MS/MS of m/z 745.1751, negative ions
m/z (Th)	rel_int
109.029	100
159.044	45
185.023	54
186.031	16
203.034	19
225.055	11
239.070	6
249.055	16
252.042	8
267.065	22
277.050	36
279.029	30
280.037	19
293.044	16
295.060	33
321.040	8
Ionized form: [M-H]-
Formula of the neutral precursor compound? C38H34O16
Q: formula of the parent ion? C38H33O16-
Annotate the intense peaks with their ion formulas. 185.023 C11H5O3-; 159.044 C10H7O2-; 109.029 C6H5O2-
Total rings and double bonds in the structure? 22
Based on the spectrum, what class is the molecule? Phenylpropanoids and polyketides / 2-arylbenzofuran flavonoids
NP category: Shikimates and Phenylpropanoids / Lignans
Connectivity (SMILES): COC(=O)C(Cc1ccc(O)c(O)c1)OC(=O)C=Cc1ccc(O)c2c1C(C(=O)OC(Cc1ccc(O)c(O)c1)C(=O)OC)C(c1ccc(O)c(O)c1)O2
Assigned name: Dimethyl lithospermate B
Isolated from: Salvia przewalskii, Cynoglossum stylosum
Instrument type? Orbitrap ID-X
Energy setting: 60% (normalized)
